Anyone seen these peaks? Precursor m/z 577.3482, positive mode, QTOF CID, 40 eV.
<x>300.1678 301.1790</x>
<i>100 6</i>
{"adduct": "[2M+Na]+", "formula": "C15H23N3O2"}
